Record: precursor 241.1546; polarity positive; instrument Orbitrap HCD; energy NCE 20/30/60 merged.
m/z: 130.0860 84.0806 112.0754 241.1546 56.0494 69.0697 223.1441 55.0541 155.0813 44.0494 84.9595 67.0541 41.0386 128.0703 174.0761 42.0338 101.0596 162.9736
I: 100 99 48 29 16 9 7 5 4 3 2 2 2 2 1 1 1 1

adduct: [M+H]+
formula: C12H20N2O3
groups: carboxylic acid; urea; piperidine
smiles: N(C(=O)N1CCCC(C(=O)O)C1)C1CCCC1
